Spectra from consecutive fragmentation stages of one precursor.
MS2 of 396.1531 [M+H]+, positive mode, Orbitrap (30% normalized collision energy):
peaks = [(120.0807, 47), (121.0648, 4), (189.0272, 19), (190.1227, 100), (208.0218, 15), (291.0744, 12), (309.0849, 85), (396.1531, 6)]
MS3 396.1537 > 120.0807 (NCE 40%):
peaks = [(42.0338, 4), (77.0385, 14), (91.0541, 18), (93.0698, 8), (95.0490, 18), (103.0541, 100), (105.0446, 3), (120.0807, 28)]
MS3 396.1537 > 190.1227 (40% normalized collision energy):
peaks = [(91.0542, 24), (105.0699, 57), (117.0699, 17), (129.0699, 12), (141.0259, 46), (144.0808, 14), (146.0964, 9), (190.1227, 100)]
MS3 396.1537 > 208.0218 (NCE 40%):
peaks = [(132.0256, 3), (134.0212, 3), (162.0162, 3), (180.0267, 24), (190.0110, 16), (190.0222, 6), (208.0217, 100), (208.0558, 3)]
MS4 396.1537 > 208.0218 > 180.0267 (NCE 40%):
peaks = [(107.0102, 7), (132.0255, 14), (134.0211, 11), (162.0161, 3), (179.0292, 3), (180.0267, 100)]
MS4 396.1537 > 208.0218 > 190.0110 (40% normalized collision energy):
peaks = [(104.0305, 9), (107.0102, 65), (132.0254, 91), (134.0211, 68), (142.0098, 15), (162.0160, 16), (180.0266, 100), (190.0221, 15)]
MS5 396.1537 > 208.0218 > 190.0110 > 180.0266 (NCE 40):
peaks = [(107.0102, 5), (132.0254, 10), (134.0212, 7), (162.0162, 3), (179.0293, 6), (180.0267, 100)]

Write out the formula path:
C19H21F3N3O3+ -(C11H11F3N2O3)-> C8H10N+
C19H21F3N3O3+ -(C7H5F3N2O2)-> C12H16NO+
{"formula": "C19H20F3N3O3", "smiles": "O=C(NC(CN1CCOCC1)c1ccccc1)c1cc(C(F)(F)F)c[nH]c1=O"}
